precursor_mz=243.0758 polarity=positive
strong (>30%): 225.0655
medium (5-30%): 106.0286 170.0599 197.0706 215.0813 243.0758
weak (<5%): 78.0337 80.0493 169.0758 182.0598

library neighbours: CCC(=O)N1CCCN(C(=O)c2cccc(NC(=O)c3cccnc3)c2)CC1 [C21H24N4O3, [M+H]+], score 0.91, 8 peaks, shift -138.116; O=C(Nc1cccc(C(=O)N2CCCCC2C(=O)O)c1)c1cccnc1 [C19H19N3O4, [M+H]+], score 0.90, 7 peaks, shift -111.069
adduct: [M+H]+
formula: C13H10N2O3
precursor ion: C13H11N2O3+
fragments: 225.0655 C13H9N2O2+; 215.0813 C12H11N2O2+; 197.0706 C12H9N2O+; 169.0758 C11H9N2+; 106.0286 C6H4NO+
neutral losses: H2O (water) to 225.0655, CO (carbon monoxide) to 215.0813, CH2O2 (formic acid (or H2O + CO)) to 197.0706
groups: carboxylic acid, amide, benzene ring, pyridine
smiles: O=C(O)c1cccc(NC(=O)c2cccnc2)c1
name: 3-[(pyridin-3-ylcarbonyl)amino]benzoic acid
instrument: Orbitrap ID-X
collision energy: 30% (normalized)
